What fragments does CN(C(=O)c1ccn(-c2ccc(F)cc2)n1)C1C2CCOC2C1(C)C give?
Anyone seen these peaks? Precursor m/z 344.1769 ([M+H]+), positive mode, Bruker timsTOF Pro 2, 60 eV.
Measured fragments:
strong (>30%): 134.0411 189.0470
medium (5-30%): 79.0550 83.0494 91.0548 95.0301 95.0860 97.0651 105.0705 107.0300 141.0455 160.0441 161.0512
weak (<5%): 77.0389 107.0863 114.0346
